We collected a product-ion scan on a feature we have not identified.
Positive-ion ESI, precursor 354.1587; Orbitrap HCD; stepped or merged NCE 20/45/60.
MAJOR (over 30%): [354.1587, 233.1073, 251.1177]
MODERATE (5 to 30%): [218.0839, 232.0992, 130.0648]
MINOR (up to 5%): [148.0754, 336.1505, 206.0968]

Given [M+Na]+, one obtains M = 354.1587 - 22.9892 = 331.1695 Da.
Against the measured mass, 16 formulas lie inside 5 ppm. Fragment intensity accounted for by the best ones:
C19H26NO2P -1.9 ppm, 96%
C20H26ClNO -2.5 ppm, 98%
C21H21N3O +3.1 ppm, 98%
C13H22F5N3O +3.6 ppm, 91%
C15H23F2N3O3 -3.8 ppm, 86%
Tie-break: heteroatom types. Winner C21H21N3O (+3.1 ppm, RDBE 13); runner-up C20H26ClNO needs more element kinds.
Annotated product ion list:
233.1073 C16H13N2+, loss of C5H8NNaO
232.0992 C16H12N2+, loss of C5H9NNaO
218.0839 C15H10N2+, loss of C6H11NNaO
What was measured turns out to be Cc1ccc2nc(C(=O)N3CCCC3)cc(Nc3ccccc3)c2c1, i.e. C21H21N3O.
